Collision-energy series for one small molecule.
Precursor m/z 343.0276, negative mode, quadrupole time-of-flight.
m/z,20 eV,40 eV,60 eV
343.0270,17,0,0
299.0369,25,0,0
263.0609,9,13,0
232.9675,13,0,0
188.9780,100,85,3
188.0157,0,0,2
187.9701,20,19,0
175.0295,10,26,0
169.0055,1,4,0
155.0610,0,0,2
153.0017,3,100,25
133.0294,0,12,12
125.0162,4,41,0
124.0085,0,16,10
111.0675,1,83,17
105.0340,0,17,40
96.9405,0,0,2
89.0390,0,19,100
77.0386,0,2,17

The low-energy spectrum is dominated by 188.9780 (C7H6ClO2S-), the high-energy spectrum by 89.0390 (C7H5-).
1. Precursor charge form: [M-H]-
2. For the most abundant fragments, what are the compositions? 299.0369 C11H12ClN4O2S-; 263.0609 C11H11N4O2S-; 232.9675 C8H6ClO4S-; 188.9780 C7H6ClO2S-; 175.0295 C4H7N4O2S-; 153.0017 C7H5O2S-; 133.0294 C8H5O2-; 125.0162 C7H6Cl-
3. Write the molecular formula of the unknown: C12H13ClN4O4S
4. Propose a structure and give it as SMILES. Cc1c(Cl)cc(S(=O)(=O)Nc2nnn(C)c2C)cc1C(=O)O
